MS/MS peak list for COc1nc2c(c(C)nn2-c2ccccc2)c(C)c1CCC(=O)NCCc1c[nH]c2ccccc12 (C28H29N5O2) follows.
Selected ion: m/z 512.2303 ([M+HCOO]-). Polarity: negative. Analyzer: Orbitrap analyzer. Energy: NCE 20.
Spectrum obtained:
abundant: 291.1241 [C17H15N4O-]	434.1976 [C27H24N5O-]	466.2241 [C28H28N5O2-]
less abundant: 44.9976
